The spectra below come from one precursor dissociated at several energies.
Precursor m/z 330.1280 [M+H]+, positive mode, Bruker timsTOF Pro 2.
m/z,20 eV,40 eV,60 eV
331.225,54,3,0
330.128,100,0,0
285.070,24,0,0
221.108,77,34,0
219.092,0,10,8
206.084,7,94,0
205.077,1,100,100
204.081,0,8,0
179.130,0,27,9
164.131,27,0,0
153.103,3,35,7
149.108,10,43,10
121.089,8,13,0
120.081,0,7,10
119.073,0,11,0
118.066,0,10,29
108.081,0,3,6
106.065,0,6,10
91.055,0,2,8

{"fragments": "285.070 C15H13N2O2S+; 164.131 C10H16N2+; 149.108 C9H13N2+; 121.089 C8H11N+; 120.081 C8H10N+; 119.073 C8H9N+; 118.066 C8H8N+; 106.065 C7H8N+", "formula": "C17H19N3O2S", "smiles": "c1cc(NS(=O)(=O)c2ccc(C#N)cc2)c(CN(C)C)cc1C", "name": "4-cyano-N-{2-[(dimethylamino)methyl]-4-methylphenyl}benzene-1-sulfonamide"}
